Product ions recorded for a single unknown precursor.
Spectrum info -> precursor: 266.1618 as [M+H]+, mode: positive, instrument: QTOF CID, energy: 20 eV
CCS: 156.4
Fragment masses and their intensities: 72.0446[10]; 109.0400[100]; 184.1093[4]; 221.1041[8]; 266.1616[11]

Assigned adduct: [M+H]+. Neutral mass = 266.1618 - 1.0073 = 265.1545 Da.
Formula: C12H19N5O2, +2.4 ppm, RDBE 6 (one of 7 candidates at 10 ppm).
Reading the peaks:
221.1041 C10H13N4O2+, loss of dimethylamine or ethylamine (C2H7N)
184.1093 C8H14N3O2+, loss of C4H6N2
109.0400 C5H5N2O+, loss of C7H15N3O
72.0446 C3H6NO+, loss of C9H14N4O
Assigned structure CN(C)C(=O)N1CCN(C(=O)c2cnn(C)c2)CC1; molecular formula C12H19N5O2.
